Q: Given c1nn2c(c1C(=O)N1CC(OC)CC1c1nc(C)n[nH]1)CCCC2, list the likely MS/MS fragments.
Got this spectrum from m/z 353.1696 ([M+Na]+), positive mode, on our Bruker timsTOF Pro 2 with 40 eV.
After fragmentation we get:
94.074;20, 105.070;50, 121.077;100, 121.084;24, 146.096;27, 147.064;5, 171.025;5, 188.142;20
